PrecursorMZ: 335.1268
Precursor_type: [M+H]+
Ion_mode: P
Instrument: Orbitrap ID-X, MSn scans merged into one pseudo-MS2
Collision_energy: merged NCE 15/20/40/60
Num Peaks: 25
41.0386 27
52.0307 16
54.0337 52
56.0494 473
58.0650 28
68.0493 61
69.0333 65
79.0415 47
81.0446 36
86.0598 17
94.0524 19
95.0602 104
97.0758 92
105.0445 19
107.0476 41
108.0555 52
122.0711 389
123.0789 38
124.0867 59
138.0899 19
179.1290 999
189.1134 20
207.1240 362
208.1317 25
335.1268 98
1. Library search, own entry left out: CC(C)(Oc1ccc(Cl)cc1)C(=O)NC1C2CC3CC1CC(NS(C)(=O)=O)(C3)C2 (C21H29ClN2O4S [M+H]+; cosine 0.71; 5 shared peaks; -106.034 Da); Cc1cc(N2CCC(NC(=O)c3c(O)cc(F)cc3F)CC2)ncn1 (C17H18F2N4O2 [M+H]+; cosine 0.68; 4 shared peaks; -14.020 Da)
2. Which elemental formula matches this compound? C16H19ClN4O2
3. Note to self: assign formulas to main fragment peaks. 207.1240 C10H15N4O+; 179.1290 C9H15N4+; 122.0711 C6H8N3+; 95.0602 C5H7N2+; 56.0494 C3H6N+
4. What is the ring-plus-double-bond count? 9
5. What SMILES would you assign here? Cc1c(C=NNC(=O)C(C)(C)Oc2ccc(Cl)cc2)cnn1C
